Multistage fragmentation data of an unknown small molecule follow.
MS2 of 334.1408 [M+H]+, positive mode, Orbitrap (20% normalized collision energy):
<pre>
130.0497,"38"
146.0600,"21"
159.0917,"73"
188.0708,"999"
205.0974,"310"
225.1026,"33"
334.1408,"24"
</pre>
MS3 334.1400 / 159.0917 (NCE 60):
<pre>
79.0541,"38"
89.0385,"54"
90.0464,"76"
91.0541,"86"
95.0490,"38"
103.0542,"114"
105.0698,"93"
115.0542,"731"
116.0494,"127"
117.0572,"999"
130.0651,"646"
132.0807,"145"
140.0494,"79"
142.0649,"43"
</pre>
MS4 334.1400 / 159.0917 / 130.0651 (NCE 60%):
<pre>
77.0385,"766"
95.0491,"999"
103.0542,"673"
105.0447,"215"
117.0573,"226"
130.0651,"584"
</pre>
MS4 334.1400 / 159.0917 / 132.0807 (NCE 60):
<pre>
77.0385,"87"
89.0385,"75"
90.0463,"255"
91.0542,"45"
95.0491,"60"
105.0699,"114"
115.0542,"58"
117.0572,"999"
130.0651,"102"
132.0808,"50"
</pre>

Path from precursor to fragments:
C16H20N3O5+, minus C6H9NO5 gives C10H11N2+, minus CH3N gives C9H8N+
C16H20N3O5+, minus C6H9NO5 gives C10H11N2+, minus CHN gives C9H10N+
Question: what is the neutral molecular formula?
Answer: C16H19N3O5
Question: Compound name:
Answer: Bestim
Question: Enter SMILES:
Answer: NC(CCC(=O)NC(Cc1c[nH]c2ccccc12)C(=O)O)C(=O)O
